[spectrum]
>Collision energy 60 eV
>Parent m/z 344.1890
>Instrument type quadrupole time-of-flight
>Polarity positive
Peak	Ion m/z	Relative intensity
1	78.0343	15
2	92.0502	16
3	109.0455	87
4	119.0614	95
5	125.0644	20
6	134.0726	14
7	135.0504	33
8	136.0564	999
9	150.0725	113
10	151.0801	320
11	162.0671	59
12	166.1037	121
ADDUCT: [M+H]+
FORMULA: C18H22FN5O
SMILES: CC(NC(=O)N1CCc2nccnc2C1)c1cc(F)ccc1N(C)C
